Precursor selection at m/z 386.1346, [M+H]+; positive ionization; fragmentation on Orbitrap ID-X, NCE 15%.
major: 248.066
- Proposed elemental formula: C19H19N3O6
- In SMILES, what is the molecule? COc1cccc(C2C3=C(COC3=O)Nc3c2c(=O)n(C)c(=O)n3C)c1OC
